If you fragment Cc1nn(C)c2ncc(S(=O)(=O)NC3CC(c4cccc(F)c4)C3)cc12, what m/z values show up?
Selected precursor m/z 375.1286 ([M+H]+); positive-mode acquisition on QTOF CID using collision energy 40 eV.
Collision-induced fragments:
intense:
147.079 148.087 [C8H10N3+] 164.083 227.060
moderate:
109.046 [C7H6F+] 136.087 146.072 147.061 [C10H8F+] 149.078 [C10H10F+] 210.035 253.075 [C10H13N4O2S+]
faint:
78.034 107.061 119.061 127.054 [C10H7+] 129.070 [C10H9+] 162.067 163.074 212.049 [C8H10N3O2S+] 229.056
